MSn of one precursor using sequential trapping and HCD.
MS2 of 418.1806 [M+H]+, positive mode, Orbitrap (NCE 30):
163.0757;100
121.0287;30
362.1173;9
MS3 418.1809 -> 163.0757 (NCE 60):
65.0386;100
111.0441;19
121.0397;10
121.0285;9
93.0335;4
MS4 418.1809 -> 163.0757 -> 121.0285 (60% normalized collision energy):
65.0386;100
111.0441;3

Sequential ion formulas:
C21H28N3O4S+ -(C11H17N3O2S)-> C10H11O2+ -(C3H6)-> C7H5O2+
Predicted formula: C21H27N3O4S
Output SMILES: C(=O)(Nc1nc2c(s1)CN(C(=O)OC(C)(C)C)CC2)c1ccc(OC(C)C)cc1
Substance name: autogramin-2
